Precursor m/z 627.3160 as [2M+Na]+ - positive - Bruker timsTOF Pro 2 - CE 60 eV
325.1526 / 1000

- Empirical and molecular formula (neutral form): C17H22N2O3
- Determine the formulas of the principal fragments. 325.1526 C17H22N2NaO3+
